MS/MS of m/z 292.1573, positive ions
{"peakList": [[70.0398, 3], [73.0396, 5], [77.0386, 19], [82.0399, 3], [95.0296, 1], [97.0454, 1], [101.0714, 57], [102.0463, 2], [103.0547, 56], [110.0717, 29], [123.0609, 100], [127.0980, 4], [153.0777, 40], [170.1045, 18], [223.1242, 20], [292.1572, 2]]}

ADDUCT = [M+H]+
NEUTRAL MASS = 291.1495
FORMULA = C14H18FN5O
FRAGMENTS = 153.0777 C6H9N4O+; 123.0609 C8H8F+; 110.0717 C5H8N3+; 103.0547 C8H7+; 101.0714 C4H9N2O+
DIAGNOSTIC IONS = 77.0386 = phenyl
GROUPS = urea; benzene ring; aryl fluoride
SMILES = c1cc(C(C)NC(=O)NCCCn2cncn2)ccc1F
INSTRUMENT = Bruker timsTOF Pro 2
COLLISION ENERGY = stepped 20/40/60 eV
CCS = 164.7
